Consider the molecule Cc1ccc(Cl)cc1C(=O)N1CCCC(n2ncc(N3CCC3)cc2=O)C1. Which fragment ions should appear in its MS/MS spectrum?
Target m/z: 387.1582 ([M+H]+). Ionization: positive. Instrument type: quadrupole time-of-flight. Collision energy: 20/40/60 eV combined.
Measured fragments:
89.039 3 C7H5+
124.051 4 C5H6N3O+
125.016 38 C7H6Cl+
152.083 13
153.011 96 C8H6ClO+
236.085 19 C13H15ClNO+
304.086 6 C15H15ClN3O2+
387.159 100 C20H24ClN4O2+
